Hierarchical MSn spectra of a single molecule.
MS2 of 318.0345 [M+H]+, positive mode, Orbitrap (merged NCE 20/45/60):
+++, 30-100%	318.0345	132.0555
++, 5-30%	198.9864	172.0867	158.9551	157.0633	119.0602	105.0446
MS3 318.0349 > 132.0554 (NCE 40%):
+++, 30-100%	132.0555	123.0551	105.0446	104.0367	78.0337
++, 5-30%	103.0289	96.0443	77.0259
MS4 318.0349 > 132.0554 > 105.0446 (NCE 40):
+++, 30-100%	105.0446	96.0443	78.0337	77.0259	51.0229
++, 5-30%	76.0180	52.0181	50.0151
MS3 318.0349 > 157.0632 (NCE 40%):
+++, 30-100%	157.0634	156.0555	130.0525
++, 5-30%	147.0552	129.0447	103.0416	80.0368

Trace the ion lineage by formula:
C13H13BrN5+ -(C6H7BrN2)-> C7H6N3+ -(CHN)-> C6H5N2+
C13H13BrN5+ -(C4H6BrN2)-> C9H7N3+
Molecular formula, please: C13H12BrN5
Write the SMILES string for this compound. N#Cc1cc(N2CC(Cn3cc(Br)cn3)C2)ccn1
